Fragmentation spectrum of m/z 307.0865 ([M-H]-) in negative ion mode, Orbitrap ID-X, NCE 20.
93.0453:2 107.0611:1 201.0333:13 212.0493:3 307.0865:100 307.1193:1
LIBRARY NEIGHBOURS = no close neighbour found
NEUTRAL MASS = 308.0943
CANDIDATE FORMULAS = C10H20ClF3N2OS (+0.3 ppm), C13H16N4O3S (-1.7 ppm), C15H17ClN2O3 (+3.3 ppm); 26 CHNOPSFCl formulas within 5 ppm
FORMULA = C13H16N4O3S
FRAGMENTS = 201.0333 C7H9N2O3S-
SMILES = Cc1noc(C)c1S(=O)(=O)NC1CN(c2ccccn2)C1
